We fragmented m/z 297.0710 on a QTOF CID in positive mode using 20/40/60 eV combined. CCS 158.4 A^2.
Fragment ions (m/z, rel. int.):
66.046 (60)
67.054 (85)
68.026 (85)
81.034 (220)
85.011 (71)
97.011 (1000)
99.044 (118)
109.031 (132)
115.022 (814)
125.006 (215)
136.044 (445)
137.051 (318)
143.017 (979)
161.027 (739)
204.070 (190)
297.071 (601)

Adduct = [M+H]+
Formula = C13H13FN2O3S
Name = 2-{[3-(2-fluorophenyl)-1,2,4-oxadiazol-5-yl]methyl}-1lambda6-thiolane-1,1-dione
Smiles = c1(-c2ccccc2F)noc(CC2CCCS2(=O)=O)n1
